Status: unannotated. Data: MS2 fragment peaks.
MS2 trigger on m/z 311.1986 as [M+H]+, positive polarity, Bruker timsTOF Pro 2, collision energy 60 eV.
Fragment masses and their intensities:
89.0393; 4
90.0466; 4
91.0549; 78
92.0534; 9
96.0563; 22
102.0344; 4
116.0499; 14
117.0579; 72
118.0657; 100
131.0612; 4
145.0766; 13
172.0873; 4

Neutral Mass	310.1906
Precursor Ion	C17H23N6+
Fragments	118.0657 C8H8N+; 117.0579 C8H7N+; 116.0499 C8H6N+; 96.0563 C4H6N3+; 91.0549 C7H7+
Diagnostic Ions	91.0549 = benzyl/tropylium
Formula	C17H22N6
Rdbe	10
Groups	aniline nitrogen; benzene ring; pyrazole
Smiles	Cc1cc(CNc2ccnn2CC(C)C)ccc1-n1cncn1
